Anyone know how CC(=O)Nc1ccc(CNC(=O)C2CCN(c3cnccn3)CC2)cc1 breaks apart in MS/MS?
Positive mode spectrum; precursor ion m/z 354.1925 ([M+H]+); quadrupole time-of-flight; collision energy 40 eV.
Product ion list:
dominant (>30%): 106.066
intermediate (5-30%): 108.056, 148.076, 162.103, 190.098
minor (<5%): 107.050, 207.124
Ion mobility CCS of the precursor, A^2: 175.8
